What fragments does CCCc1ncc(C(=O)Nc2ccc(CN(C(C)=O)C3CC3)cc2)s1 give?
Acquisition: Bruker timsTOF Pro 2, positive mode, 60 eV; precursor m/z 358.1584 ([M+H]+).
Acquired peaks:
strong (>30%): 126.0375 [C6H8NS+]
medium (5-30%): 154.0325 [C7H8NOS+] 83.9905 [C3H2NS+]
